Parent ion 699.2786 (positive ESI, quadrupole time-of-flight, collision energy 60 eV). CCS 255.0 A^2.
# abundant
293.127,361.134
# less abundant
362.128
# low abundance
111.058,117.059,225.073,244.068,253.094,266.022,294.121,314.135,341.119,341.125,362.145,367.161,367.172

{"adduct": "[2M+Na]+", "formula": "C17H20F2N2O3", "groups": "amide; lactam; benzene ring; pyrrolidine", "smiles": "O=C1CCCN1Cc1cccc(C(=O)N2CCC(OC(F)F)C2)c1"}
